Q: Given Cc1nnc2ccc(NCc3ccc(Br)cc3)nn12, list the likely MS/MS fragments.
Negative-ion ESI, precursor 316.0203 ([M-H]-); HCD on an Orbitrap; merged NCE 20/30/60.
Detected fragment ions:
**s (> 30 %)** 133.051 [C6H5N4-]; 316.020 [C13H11BrN5-]
**m (5–30 %)** 64.019; 78.918 [Br-]; 106.040
**w (≤ 5 %)** 105.045
